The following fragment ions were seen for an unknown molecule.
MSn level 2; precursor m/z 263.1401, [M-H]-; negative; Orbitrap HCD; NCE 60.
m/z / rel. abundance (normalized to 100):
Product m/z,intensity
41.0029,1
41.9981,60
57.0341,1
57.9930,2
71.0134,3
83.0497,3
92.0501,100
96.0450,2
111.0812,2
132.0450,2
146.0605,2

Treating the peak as [M-H]- leaves a neutral of 263.1401 + 1.0073 = 264.1474 Da.
Filtering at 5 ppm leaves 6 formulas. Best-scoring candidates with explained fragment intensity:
C14H20N2O3 -0.1 ppm, 100%
C12H22F2N2S +0.8 ppm, 56%
C7H20N8OS -2.7 ppm, 95%
C8H21N6O2P +3.8 ppm, 99%
C11H21FN2O4 -4.4 ppm, 42%
The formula C14H20N2O3 best accounts for the observed fragments, at -0.1 ppm and RDBE 6.
Given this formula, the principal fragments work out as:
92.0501 C6H6N-, loss of C8H13NO3
71.0134 C3H3O2-, loss of C11H16N2O
41.9981 CNO-, loss of C13H19NO2; cyanate
Bond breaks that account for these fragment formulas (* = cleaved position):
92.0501 *Nc1ccccc1
The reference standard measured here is Vorinostat, C14H20N2O3, O=C(CCCCCCC(=O)Nc1ccccc1)NO.
Assign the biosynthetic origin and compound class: Amino acids and Peptides; Small peptides; Dipeptides
